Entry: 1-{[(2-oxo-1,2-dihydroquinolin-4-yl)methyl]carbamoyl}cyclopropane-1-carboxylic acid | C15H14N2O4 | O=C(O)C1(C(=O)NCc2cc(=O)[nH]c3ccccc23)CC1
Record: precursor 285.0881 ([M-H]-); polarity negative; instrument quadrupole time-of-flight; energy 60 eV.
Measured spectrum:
<pre>
116.0514	100.0
144.0463	64.8
173.0714	39.9
146.0613	21.4
131.0367	20.8
158.0492	13.8
130.0527	10.3
171.0539	7.7
183.0560	5.8
141.0432	2.3
</pre>
CCS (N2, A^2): 170.8
